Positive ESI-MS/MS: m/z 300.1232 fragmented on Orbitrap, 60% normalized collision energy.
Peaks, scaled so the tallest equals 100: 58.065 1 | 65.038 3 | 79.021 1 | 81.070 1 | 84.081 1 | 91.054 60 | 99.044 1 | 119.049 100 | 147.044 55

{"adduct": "[M+H]+", "formula": "C17H17NO4", "name": "N-trans-p-Coumaroyloctopamine", "smiles": "O=C(C=Cc1ccc(O)cc1)NCC(O)c1ccc(O)cc1", "reported_from": "Solanum melongena"}
